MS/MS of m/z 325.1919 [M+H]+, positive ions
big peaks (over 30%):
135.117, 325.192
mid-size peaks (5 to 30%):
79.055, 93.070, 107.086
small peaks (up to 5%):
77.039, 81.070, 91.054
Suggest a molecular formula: C20H24N2O2. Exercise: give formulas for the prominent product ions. 135.117 C10H15+, 107.086 C8H11+, 93.070 C7H9+. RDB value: 10. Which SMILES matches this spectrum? O=C1CCc2cc(C(=O)NC34CC5CC(CC(C5)C3)C4)ccc2N1. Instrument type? Bruker timsTOF Pro 2. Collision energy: 20/40/60 eV combined. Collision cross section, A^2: 186.5.
